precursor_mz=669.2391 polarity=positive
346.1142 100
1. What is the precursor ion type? [2M+Na]+
2. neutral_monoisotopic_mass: 323.1245
3. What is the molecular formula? C16H16F3N3O
4. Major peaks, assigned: 346.1142 C16H16F3N3NaO+
5. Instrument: Bruker timsTOF Pro 2
6. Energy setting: stepped 20/40/60 eV
7. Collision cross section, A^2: 257.6
